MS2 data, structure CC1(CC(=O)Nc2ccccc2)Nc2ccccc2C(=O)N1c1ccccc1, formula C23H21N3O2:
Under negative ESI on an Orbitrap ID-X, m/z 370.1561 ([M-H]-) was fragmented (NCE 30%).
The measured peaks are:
'251.1179': 38 "C16H15N2O-",
'158.0602': 100,
'92.0499': 15 "C6H6N-"
